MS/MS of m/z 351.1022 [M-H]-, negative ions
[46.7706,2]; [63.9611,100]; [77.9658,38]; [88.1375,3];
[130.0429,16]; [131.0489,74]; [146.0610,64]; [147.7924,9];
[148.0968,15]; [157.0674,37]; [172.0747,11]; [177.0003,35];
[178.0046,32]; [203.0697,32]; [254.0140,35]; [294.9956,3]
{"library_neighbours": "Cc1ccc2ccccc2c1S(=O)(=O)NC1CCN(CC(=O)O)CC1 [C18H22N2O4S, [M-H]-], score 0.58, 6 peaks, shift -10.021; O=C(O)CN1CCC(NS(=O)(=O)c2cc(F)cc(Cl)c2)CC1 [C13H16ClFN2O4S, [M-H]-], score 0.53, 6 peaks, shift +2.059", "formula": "C16H20N2O5S", "fragments": "254.0140 C10H8NO5S-, 157.0674 C11H9O-, 131.0489 C9H7O-, 77.9658 NO2S-, 63.9611 O2S-", "smiles": "CCOC(=O)c1oc2ccc(S(=O)(=O)NC3CCNC3)cc2c1C", "instrument": "Bruker timsTOF Pro 2", "collision_energy": "60 eV", "ccs": "194.9"}
